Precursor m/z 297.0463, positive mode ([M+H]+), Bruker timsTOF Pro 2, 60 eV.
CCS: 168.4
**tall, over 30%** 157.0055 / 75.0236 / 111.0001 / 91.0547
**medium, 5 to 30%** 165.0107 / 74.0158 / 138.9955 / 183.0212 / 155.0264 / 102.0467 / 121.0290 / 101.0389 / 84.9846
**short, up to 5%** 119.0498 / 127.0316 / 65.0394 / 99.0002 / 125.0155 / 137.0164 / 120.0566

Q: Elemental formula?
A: C13H13ClN2O2S
Q: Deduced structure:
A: Clc1cc(CNCc2cncs2)cc2c1OCCO2
Q: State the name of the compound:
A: [(8-chloro-2,3-dihydro-1,4-benzodioxin-6-yl)methyl][(1,3-thiazol-5-yl)methyl]amine
